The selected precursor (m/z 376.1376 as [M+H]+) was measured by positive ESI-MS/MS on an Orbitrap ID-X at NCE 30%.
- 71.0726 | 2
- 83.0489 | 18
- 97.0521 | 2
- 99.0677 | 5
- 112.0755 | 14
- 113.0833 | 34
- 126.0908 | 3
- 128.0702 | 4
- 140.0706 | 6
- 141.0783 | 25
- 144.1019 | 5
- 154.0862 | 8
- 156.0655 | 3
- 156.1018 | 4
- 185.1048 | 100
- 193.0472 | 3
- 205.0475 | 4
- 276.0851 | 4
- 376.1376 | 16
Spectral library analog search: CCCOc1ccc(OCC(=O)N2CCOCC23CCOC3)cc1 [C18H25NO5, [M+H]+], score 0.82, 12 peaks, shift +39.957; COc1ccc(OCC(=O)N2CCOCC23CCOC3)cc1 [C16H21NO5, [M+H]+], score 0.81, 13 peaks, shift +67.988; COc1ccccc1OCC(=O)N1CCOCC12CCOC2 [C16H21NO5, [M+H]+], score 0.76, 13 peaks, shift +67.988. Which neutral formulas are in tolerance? C9H23Cl2N9O3 (+0.6 ppm), C10H18ClF4N9 (-1.8 ppm), C17H20F3NO5 (+2.6 ppm), C23H21NO2S (+2.7 ppm); 46 CHNOPSFCl formulas within 5 ppm. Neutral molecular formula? C17H20F3NO5. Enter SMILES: O=C(COc1ccccc1OCC(F)(F)F)N1CCOCC12CCOC2.
